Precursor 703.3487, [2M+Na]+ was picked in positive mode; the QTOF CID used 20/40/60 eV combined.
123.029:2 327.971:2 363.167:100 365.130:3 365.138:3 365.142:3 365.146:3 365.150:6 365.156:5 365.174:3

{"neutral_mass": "340.1787", "formula": "C20H24N2O3"}
